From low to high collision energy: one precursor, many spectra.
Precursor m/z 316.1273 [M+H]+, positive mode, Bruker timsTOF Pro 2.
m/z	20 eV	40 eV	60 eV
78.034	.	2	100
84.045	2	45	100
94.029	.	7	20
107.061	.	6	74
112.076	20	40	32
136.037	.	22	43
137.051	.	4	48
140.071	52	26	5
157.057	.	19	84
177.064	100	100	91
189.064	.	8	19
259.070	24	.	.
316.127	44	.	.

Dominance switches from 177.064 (C7H8F3N2+) to 84.045 (C4H6NO+) across the collision energy range.
formula	C14H16F3N3O2
smiles	CCN1CC(C(=O)N(CC(F)(F)F)c2ccccn2)CC1=O
